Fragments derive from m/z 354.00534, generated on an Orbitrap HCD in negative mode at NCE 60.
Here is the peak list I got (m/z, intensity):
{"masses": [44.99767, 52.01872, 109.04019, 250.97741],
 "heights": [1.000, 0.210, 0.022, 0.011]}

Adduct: [M+HCOO]-
Formula: C13H9Cl2N3O2
Smiles: Cn1c(=O)c(C#N)cn(Cc2ccc(Cl)c(Cl)c2)c1=O
